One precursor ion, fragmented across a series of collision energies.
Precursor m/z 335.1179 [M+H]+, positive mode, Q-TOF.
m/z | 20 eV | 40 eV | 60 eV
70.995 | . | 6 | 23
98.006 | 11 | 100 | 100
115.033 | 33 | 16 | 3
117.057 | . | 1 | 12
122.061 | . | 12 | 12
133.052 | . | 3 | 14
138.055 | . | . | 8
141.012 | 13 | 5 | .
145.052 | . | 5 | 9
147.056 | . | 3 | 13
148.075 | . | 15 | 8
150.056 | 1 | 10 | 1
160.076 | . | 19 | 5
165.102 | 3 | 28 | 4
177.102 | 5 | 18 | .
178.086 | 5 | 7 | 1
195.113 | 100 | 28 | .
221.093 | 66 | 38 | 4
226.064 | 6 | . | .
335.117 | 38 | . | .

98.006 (C4H4NS+) becomes the base peak at high energy, while 195.113 (C10H15N2O2+) holds that role at low energy.
1. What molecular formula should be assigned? C15H18N4O3S
2. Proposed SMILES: COc1ccc(C2OCCC2NC(=O)NCc2cscn2)cn1
